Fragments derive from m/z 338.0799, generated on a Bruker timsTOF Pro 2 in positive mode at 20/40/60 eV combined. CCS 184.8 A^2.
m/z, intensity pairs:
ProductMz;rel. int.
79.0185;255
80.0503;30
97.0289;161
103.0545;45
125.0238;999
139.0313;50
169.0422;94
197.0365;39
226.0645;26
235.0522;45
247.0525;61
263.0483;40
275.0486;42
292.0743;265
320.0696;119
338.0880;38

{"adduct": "[M+H]+", "neutral_mass": "337.0717", "fragments": "320.0696 C16H15ClNO4+; 292.0743 C15H15ClNO3+; 125.0238 C6H5O3+; 97.0289 C5H5O2+; 79.0185 C5H3O+", "formula": "C16H16ClNO5", "smiles": "c1(C)cc(OCC(=O)NCc2ccc(C(=O)O)o2)cc(C)c1Cl"}
